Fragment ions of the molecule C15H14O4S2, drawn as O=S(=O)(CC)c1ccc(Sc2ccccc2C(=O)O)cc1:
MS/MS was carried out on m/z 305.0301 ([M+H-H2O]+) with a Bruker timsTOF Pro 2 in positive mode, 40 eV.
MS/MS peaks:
- Dominant: 184.0345 [C12H8S+] 212.0299 [C13H8OS+] 213.0371 [C13H9OS+]
- Minor: 258.9871 [C13H7O2S2+]
